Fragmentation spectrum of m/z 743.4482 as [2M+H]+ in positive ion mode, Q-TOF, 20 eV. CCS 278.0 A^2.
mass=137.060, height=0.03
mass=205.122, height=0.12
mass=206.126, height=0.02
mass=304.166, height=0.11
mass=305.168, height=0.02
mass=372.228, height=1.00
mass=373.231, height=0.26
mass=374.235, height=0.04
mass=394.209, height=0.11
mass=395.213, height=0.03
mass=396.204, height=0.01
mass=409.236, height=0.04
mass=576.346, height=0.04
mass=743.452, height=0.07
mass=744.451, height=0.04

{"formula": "C21H29N3O3", "groups": "methoxy, nitrile, urea, benzene ring", "smiles": "COc1cc(CNC(=O)NC2CCCCC2C#N)ccc1OC1CCCC1"}
